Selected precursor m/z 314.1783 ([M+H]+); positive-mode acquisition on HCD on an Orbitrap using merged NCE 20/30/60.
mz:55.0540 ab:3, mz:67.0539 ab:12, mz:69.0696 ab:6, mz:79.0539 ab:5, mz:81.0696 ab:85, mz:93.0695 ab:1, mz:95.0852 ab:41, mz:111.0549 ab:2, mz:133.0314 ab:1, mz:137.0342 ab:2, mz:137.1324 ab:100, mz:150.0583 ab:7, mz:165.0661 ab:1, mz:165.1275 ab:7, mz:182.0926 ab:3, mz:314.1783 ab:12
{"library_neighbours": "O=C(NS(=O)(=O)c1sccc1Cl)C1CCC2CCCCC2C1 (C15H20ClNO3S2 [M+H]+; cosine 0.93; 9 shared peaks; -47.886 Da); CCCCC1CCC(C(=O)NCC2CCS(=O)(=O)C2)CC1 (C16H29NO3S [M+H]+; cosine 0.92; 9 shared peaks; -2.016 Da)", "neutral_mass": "313.1712", "formula": "C16H27NO3S", "smiles": "O=C(NC1CCS(=O)(=O)CC1)C1CCC2CCCCC2C1"}
